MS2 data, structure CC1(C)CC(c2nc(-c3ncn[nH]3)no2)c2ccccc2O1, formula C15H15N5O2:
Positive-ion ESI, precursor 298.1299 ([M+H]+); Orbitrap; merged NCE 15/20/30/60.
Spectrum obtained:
91.0540=12 "C7H7+";
92.0493=16;
95.0350=8;
105.0333=8 "C7H5O+";
105.0697=7 "C8H9+";
107.0489=18 "C7H7O+";
110.0461=6 "C3H4N5+";
119.0491=5 "C8H7O+";
132.0568=4 "C9H8O+";
133.0284=6;
133.0648=9 "C9H9O+";
146.0726=9 "C10H10O+";
148.0393=20;
161.0961=52 "C11H13O+";
242.0673=17 "C11H8N5O2+";
298.1300=100 "C15H16N5O2+"
